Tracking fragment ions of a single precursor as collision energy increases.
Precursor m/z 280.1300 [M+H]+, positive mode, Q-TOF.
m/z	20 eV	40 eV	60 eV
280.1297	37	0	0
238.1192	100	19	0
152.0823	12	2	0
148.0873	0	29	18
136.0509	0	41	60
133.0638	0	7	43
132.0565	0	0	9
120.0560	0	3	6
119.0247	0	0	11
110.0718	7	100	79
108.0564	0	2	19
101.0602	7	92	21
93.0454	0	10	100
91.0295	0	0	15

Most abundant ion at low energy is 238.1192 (C11H16N3O3+); at high energy it is 93.0454 (C5H5N2+).
Question: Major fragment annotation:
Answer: 238.1192 C11H16N3O3+; 152.0823 C7H10N3O+; 148.0873 C8H10N3+; 136.0509 C6H6N3O+; 119.0247 C6H3N2O+; 110.0718 C5H8N3+; 108.0564 C5H6N3+; 101.0602 C5H9O2+
Question: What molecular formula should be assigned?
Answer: C13H17N3O4
Question: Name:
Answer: rac-(2R,3R)-N-(2-acetamidopyridin-3-yl)-3-methyl-1,4-dioxane-2-carboxamide
Question: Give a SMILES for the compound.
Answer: n1cccc(NC(=O)C2OCCOC2C)c1NC(C)=O
